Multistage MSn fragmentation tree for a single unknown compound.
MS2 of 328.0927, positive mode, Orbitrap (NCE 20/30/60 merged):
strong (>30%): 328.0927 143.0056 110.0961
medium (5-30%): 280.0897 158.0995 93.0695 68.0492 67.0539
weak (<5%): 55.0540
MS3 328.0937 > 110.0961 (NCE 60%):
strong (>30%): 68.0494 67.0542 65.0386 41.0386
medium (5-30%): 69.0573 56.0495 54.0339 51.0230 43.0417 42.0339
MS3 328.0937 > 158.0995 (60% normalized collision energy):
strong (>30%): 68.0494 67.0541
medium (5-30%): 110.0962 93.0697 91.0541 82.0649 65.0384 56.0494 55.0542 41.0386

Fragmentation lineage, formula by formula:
C16H20ClFNOS+ -(C9H8ClFOS)-> C7H12N+
C16H20ClFNOS+ -(C8H4ClFO)-> C8H16NS+
Ion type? [M+H]+. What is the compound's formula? C16H19ClFNOS. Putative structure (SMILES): CSC1CC2CCC(C1)N2C(=O)Cc1c(F)cccc1Cl.
